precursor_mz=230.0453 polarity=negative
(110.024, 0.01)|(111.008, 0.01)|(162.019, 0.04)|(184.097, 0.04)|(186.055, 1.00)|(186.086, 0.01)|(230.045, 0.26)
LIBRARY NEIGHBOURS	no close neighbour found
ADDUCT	[M-H]-
NEUTRAL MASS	231.0532
FORMULA	C12H9NO4
FRAGMENTS	186.055 C11H8NO2-; 162.019 C8H4NO3-
GROUPS	carboxylic acid; amide; benzene ring; furan
SMILES	O=C(O)c1cccc(NC(=O)c2ccco2)c1
NAME	3-(furan-2-amido)benzoic acid
INSTRUMENT	Orbitrap ID-X
COLLISION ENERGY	NCE 20%
